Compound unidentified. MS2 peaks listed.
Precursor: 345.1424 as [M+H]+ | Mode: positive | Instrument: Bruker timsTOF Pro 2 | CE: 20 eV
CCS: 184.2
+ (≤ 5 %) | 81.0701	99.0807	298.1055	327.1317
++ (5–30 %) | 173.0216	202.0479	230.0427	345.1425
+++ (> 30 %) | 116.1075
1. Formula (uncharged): C16H19F3N2O3
2. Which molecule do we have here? N-[2-(oxolan-2-yl)ethyl]-2-{[4-(trifluoromethyl)phenyl]formamido}acetamide
3. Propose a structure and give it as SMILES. C1COC(CCNC(=O)CNC(=O)c2ccc(C(F)(F)F)cc2)C1
